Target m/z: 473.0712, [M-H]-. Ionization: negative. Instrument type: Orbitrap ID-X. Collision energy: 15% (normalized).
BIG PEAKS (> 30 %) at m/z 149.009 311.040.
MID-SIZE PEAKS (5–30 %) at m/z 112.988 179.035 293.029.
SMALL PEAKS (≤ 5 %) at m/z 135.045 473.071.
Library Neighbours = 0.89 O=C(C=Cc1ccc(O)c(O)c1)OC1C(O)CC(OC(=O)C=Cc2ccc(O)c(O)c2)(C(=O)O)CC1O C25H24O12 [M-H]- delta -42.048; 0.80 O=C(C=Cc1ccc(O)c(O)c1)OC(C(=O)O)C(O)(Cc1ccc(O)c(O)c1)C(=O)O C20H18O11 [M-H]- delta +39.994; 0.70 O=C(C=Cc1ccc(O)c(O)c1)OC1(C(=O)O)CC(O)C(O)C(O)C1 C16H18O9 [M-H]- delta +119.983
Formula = C22H18O12
Fragments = 311.040 C13H11O9-; 293.029 C13H9O8-; 179.035 C9H7O4-; 149.009 C4H5O6-; 112.988 C4HO4-
Neutral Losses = C9H6O3 (a caffeoyl unit) to 311.040
Class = Tetracarboxylic acids and derivatives
Smiles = O=C(C=Cc1ccc(O)c(O)c1)OC(C(=O)O)C(OC(=O)C=Cc1ccc(O)c(O)c1)C(=O)O
Name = Chicoric acid
Main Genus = Echinacea
